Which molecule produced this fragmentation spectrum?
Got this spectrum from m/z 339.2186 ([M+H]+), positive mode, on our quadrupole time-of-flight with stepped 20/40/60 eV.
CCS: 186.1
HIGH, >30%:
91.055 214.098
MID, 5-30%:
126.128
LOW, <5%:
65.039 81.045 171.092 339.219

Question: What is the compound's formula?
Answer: C20H26N4O
Question: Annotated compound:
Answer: 3-[(1-benzyl-1H-imidazol-2-yl)methyl]-1-cyclopentyl-1-cyclopropylurea
Question: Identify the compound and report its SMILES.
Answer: O=C(NCc1nccn1Cc1ccccc1)N(C1CCCC1)C1CC1
